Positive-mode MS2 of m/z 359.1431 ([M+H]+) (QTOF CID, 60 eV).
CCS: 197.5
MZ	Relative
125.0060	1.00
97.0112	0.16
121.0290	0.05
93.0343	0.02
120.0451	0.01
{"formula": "C19H22N2O3S", "smiles": "Cc1cc(C(=O)Nc2ccc(C(=O)N(C)C3CCOCC3)cc2)cs1", "name": "5-methyl-N-{4-[methyl(oxan-4-yl)carbamoyl]phenyl}thiophene-3-carboxamide"}
